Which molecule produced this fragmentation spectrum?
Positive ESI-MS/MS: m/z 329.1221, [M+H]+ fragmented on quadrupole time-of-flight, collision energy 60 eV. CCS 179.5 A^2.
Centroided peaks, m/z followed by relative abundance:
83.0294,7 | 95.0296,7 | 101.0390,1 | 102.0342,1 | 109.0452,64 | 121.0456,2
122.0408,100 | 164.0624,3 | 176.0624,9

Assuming [M+H]+, subtracting the adduct gives 329.1221 - 1.0073 = 328.1148 Da for the neutral.
60 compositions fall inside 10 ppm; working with C17H14F2N4O (+3.8 ppm; RDBE 12).
Fragment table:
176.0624 C9H7FN3+, loss of C8H8FNO
109.0452 C7H6F+, loss of C10H9FN4O; fluorobenzyl
95.0296 C6H4F+, loss of C11H11FN4O
Observed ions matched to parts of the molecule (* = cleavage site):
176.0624 *Cc1nc(-c2ccc(F)cc2)n[nH]1
109.0452 *Cc1ccc(F)cc1
Compound: O=C(Cc1ccc(F)cc1)NCc1nc(-c2ccc(F)cc2)n[nH]1; Formula: C17H14F2N4O
